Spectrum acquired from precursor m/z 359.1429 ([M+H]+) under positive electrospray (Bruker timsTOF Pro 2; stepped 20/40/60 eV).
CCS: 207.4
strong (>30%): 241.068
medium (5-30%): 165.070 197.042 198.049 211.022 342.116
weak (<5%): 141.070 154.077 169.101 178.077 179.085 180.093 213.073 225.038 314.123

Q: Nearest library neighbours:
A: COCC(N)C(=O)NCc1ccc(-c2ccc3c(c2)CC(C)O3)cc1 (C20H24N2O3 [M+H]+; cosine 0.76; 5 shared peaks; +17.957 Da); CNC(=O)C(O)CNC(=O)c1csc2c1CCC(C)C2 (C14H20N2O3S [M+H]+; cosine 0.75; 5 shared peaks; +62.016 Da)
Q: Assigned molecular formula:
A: C19H22N2O3S
Q: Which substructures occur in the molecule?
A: amide, methoxy, benzene ring, thiophene
Q: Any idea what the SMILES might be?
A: COCC(NC(=O)c1cc2c(s1)-c1ccccc1C(C)(C)C2)C(N)=O
